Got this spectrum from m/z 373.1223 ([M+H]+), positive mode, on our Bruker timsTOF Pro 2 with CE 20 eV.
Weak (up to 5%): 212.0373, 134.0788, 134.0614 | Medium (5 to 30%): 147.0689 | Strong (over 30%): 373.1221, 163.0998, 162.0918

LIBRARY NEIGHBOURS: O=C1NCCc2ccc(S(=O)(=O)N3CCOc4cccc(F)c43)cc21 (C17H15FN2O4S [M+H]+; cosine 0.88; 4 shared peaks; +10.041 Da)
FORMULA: C19H20N2O4S
PRECURSOR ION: C19H21N2O4S+
SMILES: Cc1ccc2c(c1)N(S(=O)(=O)c1ccc3c(c1)CC(=O)N3C)CC(C)O2
